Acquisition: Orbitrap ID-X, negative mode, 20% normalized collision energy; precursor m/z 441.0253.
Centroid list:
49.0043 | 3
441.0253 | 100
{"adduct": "[M-H]-", "neutral_mass": "442.0327", "formula": "C17H18N2O6S3", "rdbe": "10"}
